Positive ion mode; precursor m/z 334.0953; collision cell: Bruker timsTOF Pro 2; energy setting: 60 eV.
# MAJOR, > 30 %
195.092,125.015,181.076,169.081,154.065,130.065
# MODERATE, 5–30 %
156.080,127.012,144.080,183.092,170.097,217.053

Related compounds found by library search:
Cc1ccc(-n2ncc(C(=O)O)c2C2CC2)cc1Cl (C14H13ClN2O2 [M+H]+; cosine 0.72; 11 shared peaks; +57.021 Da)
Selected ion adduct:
[M+H]+
Monoisotopic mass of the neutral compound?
333.0880
Predicted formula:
C16H16ClN3O3
Label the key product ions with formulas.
195.092 C13H11N2+, 181.076 C12H9N2+, 125.015 C7H6Cl+
What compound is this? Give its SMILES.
Cc1ccc(-n2ncc(C(=O)OCC(N)=O)c2C2CC2)cc1Cl
